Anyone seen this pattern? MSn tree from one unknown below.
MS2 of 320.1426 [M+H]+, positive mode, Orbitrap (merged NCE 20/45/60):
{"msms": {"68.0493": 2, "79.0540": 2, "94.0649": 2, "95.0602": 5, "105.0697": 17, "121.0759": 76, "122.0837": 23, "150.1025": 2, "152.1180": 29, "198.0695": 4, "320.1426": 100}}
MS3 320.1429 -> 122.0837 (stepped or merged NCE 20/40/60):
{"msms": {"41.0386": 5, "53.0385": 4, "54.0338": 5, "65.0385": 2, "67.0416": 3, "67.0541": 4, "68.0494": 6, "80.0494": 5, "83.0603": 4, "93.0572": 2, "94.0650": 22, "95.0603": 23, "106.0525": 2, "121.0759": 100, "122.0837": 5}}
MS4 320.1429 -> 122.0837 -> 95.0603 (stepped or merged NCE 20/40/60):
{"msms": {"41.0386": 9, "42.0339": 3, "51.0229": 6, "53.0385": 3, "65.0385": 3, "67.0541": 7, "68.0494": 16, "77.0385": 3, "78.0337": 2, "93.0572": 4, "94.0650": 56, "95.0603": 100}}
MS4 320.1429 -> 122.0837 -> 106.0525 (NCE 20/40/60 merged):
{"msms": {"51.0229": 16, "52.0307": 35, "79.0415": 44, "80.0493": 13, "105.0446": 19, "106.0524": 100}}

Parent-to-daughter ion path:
C16H22N3O2S+ -(C9H12NO2S)-> C7H10N2+ -(C2H3)-> C5H7N2+
C16H22N3O2S+ -(C9H12NO2S)-> C7H10N2+ -(CH4)-> C6H6N2+
- Which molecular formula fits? C16H21N3O2S
- Structure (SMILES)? Cc1cnn(CC2CN(S(=O)(=O)CCc3ccccc3)C2)c1
